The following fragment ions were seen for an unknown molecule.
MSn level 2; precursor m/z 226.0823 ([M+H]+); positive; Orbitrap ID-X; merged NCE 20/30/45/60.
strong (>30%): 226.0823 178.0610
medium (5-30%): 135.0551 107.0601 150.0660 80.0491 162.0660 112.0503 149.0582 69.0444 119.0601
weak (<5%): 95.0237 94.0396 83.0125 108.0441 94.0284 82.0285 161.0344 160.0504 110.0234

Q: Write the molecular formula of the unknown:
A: C9H11N3O4
Q: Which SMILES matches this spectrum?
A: C1(O)C(CO)OC2C1Oc1nc(=N)ccn12
